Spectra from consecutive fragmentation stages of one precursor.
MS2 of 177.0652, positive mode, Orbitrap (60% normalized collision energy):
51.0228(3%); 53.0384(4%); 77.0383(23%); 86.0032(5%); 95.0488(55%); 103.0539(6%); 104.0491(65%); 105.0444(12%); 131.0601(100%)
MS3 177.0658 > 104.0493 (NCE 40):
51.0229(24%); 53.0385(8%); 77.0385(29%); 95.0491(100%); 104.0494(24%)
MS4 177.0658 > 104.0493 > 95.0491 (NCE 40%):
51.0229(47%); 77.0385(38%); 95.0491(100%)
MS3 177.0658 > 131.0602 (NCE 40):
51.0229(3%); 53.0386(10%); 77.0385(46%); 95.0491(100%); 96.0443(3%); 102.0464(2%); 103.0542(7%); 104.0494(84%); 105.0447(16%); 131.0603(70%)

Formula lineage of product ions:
C9H9N2O2+ -(CH2O2)-> C8H7N2+
Q: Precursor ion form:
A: [M+H]+
Q: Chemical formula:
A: C9H8N2O2
Q: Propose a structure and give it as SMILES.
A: O=C(O)Cc1[nH]nc2ccccc12
Q: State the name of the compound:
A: 2-(1H-indazol-3-yl)acetic acid
